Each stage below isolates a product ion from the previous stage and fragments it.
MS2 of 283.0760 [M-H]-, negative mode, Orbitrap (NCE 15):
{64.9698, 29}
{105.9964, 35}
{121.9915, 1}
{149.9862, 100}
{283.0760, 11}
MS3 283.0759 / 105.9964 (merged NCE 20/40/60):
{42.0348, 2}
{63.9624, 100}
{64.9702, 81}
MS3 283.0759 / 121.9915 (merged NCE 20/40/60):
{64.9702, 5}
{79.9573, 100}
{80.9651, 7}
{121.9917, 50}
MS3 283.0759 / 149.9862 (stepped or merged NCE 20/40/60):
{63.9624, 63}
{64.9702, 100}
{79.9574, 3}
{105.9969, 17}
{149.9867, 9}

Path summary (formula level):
C12H15N2O4S-, minus C10H11NO2 gives C2H4NO2S-
C12H15N2O4S-, minus C10H11NO gives C2H4NO3S-
C12H15N2O4S-, minus C9H11N gives C3H4NO4S-
formula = C12H16N2O4S
smiles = CC(NS(=O)(=O)N1CCc2ccccc2C1)C(=O)O
